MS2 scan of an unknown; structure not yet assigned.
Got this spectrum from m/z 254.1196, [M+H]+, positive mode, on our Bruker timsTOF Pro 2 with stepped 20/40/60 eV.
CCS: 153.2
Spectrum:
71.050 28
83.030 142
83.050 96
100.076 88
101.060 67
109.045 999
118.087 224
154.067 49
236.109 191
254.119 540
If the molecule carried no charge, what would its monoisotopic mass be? 253.1114. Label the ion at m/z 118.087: C5H12NO2+. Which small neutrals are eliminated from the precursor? H2O (water) to 236.109. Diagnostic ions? 109.045 = fluorobenzyl. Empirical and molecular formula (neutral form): C13H16FNO3. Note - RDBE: 6. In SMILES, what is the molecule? O=C(Cc1cccc(F)c1)NC1(CO)CCOC1. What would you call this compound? 2-(3-fluorophenyl)-N-[3-(hydroxymethyl)oxolan-3-yl]acetamide.
